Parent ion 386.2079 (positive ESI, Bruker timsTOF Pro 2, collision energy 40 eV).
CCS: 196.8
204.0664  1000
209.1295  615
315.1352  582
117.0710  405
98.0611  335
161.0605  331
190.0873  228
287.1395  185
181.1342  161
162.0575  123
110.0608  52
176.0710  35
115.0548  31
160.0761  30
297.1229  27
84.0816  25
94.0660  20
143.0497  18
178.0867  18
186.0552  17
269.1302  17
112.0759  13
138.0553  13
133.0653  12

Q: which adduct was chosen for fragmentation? [M+H]+. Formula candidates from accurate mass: C12H29FN7O4P (+0.9 ppm), C21H27N3O4 (+1.2 ppm), C18H34ClF2NOS (-3.0 ppm), C22H28FN3S (+4.7 ppm), C14H27ClF3N7 (+9.8 ppm); 63 CHNOPSFCl formulas within 10 ppm. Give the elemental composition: C21H27N3O4. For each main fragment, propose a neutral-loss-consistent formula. 315.1352 C17H19N2O4+, 287.1395 C16H19N2O3+, 209.1295 C11H17N2O2+, 204.0664 C11H10NO3+, 190.0873 C11H12NO2+, 161.0605 C10H9O2+, 117.0710 C9H9+, 98.0611 C5H8NO+. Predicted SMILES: O=C(O)c1cccc2c1CCN(C(=O)C1CCCN(C(=O)N3CCCC3)C1)C2.
